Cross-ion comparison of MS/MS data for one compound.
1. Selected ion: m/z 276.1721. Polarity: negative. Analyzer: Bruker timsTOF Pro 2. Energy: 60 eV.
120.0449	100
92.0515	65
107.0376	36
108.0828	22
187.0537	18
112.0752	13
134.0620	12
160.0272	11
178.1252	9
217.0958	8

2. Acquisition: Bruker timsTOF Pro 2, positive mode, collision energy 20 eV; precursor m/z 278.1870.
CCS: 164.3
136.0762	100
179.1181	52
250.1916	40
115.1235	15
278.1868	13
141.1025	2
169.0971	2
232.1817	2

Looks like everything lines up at 277.1794 from 276.1721 as [M-H]-, 277.1797 from 278.1870 as [M+H]+ neutral.
Q: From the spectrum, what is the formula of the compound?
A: C15H23N3O2
Q: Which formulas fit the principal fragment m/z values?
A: from the [M-H]- precursor, 120.0449 C7H6NO-; 112.0752 C6H10NO-; 108.0828 C7H10N-; 107.0376 C6H5NO-; 92.0515 C6H6N-
Q: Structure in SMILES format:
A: CCCc1[nH]ccc1C(=O)N1CCNC(=O)C1C(C)C
